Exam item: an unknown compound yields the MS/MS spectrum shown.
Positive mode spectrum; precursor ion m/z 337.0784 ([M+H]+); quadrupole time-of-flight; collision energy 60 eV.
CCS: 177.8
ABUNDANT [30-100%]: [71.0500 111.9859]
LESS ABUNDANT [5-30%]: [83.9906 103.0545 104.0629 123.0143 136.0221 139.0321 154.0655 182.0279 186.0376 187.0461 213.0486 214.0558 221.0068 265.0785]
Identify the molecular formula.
C16H17ClN2O2S
Functional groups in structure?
amide, benzene ring, thiazole, aryl chloride
Annotated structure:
Clc1cc(C)c(NC(=O)c2csc(C3CCCO3)n2)c(C)c1
